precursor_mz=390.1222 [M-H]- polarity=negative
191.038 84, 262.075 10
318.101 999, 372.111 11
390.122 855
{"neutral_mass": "391.1299", "formula": "C19H22ClN3O4", "fragments": "318.101 C16H17ClN3O2-; 191.038 C10H8ClN2-", "smiles": "Cc1nn(-c2ccc(Cl)cc2)cc1C(=O)N(CCC(=O)O)CC1CCCO1", "instrument": "Bruker timsTOF Pro 2", "collision_energy": "20 eV", "ccs": "198.2"}
